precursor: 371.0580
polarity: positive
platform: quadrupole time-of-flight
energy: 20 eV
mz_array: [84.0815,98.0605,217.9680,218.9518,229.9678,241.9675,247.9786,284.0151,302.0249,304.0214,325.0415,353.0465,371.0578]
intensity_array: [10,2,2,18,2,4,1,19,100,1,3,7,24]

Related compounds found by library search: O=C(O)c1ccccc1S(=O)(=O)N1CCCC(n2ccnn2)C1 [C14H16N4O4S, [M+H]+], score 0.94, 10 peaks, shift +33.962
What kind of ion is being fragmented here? [M+H]+
Formula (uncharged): C14H15ClN4O4S
What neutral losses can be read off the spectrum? H2O (water) to 353.0465
What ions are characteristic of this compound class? 84.0815 = tetrahydropyridinium (piperidine type)
From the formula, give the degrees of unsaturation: 9
Assigned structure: O=C(O)c1ccc(Cl)cc1S(=O)(=O)N1CCCC(n2ccnn2)C1
